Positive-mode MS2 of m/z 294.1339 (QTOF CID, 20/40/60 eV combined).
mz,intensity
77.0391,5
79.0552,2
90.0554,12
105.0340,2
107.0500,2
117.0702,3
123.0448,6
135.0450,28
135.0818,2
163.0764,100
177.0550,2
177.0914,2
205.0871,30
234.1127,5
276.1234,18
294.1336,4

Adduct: [M+H]+
Formula: C15H19NO5
Diagnostic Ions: 77.0391 = phenyl
Rdbe: 7
Smiles: O=C(O)CCNC(=O)CCc1ccc2c(c1)OCCCO2
